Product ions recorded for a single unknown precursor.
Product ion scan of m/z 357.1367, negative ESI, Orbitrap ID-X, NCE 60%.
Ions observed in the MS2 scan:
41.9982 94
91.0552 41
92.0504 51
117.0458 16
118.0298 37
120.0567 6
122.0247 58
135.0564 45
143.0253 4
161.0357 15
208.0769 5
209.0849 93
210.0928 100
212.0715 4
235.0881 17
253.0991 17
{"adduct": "[M-H]-", "neutral_mass": "358.1430", "diagnostic_ions": "41.9982 = cyanate", "formula": "C21H18N4O2", "rdbe": "15", "smiles": "Cc1cccc(C(=O)Nc2ccc(C(=O)NN=Cc3cccnc3)cc2)c1"}
